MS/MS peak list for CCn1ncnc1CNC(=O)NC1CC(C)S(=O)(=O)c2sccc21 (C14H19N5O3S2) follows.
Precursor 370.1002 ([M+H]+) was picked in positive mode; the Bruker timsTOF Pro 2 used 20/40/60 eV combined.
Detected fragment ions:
70.042 3
82.041 13
91.055 3
98.073 17
110.072 62
127.099 100
135.027 14
136.035 17
137.042 9
139.976 3
153.078 54
156.978 3
170.104 4
201.005 3
218.032 3
370.101 24
Collision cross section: 178.1
